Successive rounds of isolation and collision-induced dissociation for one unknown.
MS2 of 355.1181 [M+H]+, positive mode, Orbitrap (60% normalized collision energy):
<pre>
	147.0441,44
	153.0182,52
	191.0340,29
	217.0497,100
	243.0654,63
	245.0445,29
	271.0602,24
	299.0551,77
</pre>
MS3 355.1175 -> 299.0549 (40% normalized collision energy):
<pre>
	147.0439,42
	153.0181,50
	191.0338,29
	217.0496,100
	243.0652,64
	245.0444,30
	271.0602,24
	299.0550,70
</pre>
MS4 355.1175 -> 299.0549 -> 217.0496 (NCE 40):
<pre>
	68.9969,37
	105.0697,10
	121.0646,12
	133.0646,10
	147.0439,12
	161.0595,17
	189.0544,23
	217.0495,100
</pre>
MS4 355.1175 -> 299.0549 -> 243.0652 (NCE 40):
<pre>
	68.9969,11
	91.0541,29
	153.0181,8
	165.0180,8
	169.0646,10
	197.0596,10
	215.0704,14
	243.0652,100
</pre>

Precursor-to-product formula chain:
C20H19O6+ -(C4H8)-> C16H11O6+ -(C2O2)-> C14H11O4+
{"formula": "C20H18O6", "np_class": "Shikimates and Phenylpropanoids > Isoflavonoids > Isoflavones", "smiles": "CC(C)=CCc1c(O)ccc(-c2coc3cc(O)cc(O)c3c2=O)c1O", "name": "Licoisoflavone A"}
